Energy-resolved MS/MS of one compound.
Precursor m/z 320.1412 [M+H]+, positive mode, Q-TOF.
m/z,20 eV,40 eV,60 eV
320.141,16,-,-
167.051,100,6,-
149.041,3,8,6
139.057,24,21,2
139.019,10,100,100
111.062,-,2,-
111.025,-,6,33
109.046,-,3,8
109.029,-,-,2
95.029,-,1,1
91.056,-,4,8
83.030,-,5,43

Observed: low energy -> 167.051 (C9H8FO2+) base peak; high energy -> 139.019 (C7H4FO2+) base peak.
Question: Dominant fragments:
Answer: 167.051 C9H8FO2+, 139.057 C8H8FO+, 139.019 C7H4FO2+, 111.025 C6H4FO+, 83.030 C5H4F+
Question: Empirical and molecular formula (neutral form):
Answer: C16H18FN3O3
Question: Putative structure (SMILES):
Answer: c1cc(F)c(OCC)c(C(=O)N2CCC(c3nc(C)no3)C2)c1
Question: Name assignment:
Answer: 5-[1-(2-ethoxy-3-fluorobenzoyl)pyrrolidin-3-yl]-3-methyl-1,2,4-oxadiazole
